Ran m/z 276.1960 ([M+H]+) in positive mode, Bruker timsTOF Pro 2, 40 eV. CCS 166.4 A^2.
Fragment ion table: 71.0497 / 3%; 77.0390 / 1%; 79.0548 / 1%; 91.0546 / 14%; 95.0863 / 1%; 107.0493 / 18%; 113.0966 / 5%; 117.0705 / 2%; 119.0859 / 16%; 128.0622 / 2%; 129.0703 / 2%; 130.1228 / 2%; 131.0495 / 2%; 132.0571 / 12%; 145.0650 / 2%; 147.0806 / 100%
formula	C17H25NO2
groups	phenol; secondary amine; benzene ring
smiles	CCC(NC1CCCc2ccc(O)cc21)C1CCCO1
